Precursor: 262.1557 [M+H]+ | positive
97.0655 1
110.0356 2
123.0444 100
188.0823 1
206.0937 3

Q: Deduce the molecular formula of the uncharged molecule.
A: C14H19N3O2
Q: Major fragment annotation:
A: 206.0937 C10H12N3O2+; 123.0444 C7H7O2+
Q: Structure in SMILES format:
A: Cc1coc(C)c1C(=O)Nc1cnn(CC(C)C)c1
Q: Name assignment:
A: 2,4-dimethyl-N-[1-(2-methylpropyl)-1H-pyrazol-4-yl]furan-3-carboxamide
Q: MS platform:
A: Bruker timsTOF Pro 2
Q: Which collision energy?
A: 40 eV
Q: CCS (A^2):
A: 166.5
